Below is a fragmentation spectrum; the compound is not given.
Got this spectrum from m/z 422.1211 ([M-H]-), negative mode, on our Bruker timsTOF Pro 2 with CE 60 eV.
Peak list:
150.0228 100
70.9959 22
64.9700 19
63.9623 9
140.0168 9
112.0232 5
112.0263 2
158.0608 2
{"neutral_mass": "423.1286", "formula": "C19H25N3O4S2", "rdbe": "9", "groups": "amide; sulfonamide; benzene ring; morpholine; thiazole", "smiles": "Cc1nc(C)c(C(C)NC(=O)c2cc(S(=O)(=O)N3CCOCC3)ccc2C)s1", "name": "N-[1-(2,4-dimethyl-1,3-thiazol-5-yl)ethyl]-2-methyl-5-(morpholine-4-sulfonyl)benzamide"}
